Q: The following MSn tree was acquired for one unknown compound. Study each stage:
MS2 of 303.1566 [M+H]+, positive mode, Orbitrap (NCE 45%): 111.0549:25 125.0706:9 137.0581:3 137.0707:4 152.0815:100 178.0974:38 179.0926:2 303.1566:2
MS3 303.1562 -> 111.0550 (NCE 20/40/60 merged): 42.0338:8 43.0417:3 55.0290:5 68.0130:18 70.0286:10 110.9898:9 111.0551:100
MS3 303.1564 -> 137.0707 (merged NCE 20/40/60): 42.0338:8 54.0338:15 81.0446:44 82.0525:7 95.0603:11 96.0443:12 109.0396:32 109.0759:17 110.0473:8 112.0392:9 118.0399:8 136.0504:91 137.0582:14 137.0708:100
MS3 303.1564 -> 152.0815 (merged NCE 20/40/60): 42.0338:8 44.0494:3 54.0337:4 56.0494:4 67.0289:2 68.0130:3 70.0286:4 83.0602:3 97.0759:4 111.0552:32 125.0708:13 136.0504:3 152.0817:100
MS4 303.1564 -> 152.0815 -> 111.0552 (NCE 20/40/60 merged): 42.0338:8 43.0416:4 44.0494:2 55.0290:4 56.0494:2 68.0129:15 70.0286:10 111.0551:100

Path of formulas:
C14H19N6O2+ -(C9H12N4O)-> C5H7N2O+
C14H19N6O2+ -(C7H10N4O)-> C7H9N2O+
C14H19N6O2+ -(C7H9N3O)-> C7H10N3O+ -(C2H3N)-> C5H7N2O+
FORMULA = C14H18N6O2
NAME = 3-[4-(6-methoxypyrimidin-4-yl)piperazin-1-yl]-1-methyl-1,2-dihydropyrazin-2-one
SMILES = COc1cc(N2CCN(c3nccn(C)c3=O)CC2)ncn1
